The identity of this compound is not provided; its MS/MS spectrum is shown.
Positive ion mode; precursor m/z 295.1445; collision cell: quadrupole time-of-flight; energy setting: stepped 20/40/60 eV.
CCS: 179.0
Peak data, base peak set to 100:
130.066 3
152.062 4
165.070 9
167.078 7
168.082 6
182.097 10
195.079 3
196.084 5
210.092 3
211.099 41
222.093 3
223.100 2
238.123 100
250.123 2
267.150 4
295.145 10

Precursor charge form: [M+H]+
Composition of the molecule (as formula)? C18H18N2O2
What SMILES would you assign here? O=C1NCCC1Nc1cccc(-c2ccc3c(c2)CCO3)c1
